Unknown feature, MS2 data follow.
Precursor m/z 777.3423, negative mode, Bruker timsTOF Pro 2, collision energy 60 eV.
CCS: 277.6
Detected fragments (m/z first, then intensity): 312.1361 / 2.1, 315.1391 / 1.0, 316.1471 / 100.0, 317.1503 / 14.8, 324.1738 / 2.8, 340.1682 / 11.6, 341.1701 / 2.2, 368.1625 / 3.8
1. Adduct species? [2M-H]-
2. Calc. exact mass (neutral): 389.1751
3. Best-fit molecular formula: C20H24FN3O4
4. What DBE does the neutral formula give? 10
5. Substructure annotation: carboxylic acid; amide; benzene ring; pyrazole; aryl fluoride
6. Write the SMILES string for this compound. CC(Oc1ccc(NC(=O)c2cn(C)nc2C2CCCCC2)cc1F)C(=O)O
